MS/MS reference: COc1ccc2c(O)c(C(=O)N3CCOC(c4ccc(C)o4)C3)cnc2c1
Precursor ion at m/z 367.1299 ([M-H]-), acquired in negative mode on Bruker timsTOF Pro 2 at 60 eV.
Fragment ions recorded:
#m/e	Rel. Int.
130.030	0.90
131.038	0.77
142.030	0.21
159.033	0.68
172.040	0.18
186.020	1.00
226.038	0.27
241.062	0.62
CCS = 194.6
